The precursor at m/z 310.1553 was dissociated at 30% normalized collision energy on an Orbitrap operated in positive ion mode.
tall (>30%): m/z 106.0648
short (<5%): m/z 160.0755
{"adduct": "[M+H]+", "formula": "C18H19N3O2", "precursor_ion": "C18H20N3O2+", "fragments": "106.0648 C7H8N+", "groups": "amide, benzene ring, pyridine, indole", "smiles": "Cn1ccc2c(OCC(=O)NCCc3ccncc3)cccc21", "name": "EiM08-38373"}
